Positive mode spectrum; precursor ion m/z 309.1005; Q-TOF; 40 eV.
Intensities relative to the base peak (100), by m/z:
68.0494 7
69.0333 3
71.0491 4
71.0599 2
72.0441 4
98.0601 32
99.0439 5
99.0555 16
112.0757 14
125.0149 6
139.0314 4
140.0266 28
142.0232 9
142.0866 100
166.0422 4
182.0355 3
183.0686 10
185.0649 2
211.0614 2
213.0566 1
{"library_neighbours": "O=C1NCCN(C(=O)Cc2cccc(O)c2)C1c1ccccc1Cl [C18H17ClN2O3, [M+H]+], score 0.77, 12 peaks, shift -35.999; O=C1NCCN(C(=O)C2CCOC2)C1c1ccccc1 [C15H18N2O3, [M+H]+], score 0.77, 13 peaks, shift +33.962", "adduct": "[M+H]+", "formula": "C15H17ClN2O3", "fragments": "183.0686 C9H12ClN2+; 142.0866 C7H12NO2+; 140.0266 C7H7ClN+; 125.0149 C7H6Cl+; 112.0757 C6H10NO+; 99.0555 C4H7N2O+; 98.0601 C5H8NO+; 68.0494 C4H6N+", "rdbe": "8", "smiles": "O=C1NCCN(C(=O)C2CCOC2)C1c1ccccc1Cl"}
